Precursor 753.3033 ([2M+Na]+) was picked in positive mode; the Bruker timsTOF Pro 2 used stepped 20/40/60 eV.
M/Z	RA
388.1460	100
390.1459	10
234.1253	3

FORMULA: C21H23N3OS
FRAGMENTS: 388.1460 C21H23N3NaOS+
GROUPS: urea, benzene ring, thiazole
SMILES: Cc1csc(CNC(=O)NCCC(c2ccccc2)c2ccccc2)n1
